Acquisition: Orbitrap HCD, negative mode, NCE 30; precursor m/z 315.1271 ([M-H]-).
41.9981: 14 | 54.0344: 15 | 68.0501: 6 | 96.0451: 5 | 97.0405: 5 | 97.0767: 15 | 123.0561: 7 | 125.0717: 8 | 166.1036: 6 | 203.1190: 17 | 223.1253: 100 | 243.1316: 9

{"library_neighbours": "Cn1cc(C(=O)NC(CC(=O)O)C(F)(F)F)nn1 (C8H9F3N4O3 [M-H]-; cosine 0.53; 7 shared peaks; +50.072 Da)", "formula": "C13H18F2N4O3", "smiles": "C1(C(C)NC(=O)c2cn(CC(=O)O)nn2)CCC(F)(F)CC1"}
